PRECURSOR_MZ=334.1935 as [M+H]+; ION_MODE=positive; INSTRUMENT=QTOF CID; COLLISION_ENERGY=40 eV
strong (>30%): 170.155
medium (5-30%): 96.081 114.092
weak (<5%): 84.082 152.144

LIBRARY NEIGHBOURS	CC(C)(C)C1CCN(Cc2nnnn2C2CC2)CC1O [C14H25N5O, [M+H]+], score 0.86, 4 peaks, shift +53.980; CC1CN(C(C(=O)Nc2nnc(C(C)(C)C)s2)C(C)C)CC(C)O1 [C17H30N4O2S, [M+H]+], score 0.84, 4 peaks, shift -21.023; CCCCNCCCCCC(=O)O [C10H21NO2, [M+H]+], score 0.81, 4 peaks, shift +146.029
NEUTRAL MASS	333.1853
FORMULA	C18H24FN3O2
FRAGMENTS	170.155 C10H20NO+, 114.092 C6H12NO+, 96.081 C6H10N+, 84.082 C5H10N+
SMILES	CC(C)(O)CCN1CCCCC1c1nnc(-c2ccccc2F)o1
